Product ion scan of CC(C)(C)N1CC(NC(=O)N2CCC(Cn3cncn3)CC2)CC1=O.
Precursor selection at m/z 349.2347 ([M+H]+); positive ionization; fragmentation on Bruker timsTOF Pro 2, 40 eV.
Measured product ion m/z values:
193.109:999[C9H13N4O+] 84.045:277[C4H6NO+] 98.097:116[C6H12N+] 124.076:95[C7H10NO+] 81.071:60[C6H9+] 141.103:48[C7H13N2O+] 70.041:34[C2H4N3+] 140.107:31[C8H14NO+] 82.067:24 127.051:24[C5H7N2O2+] 210.135:23[C9H16N5O+] 150.103:23[C8H12N3+]
Ion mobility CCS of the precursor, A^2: 177.3
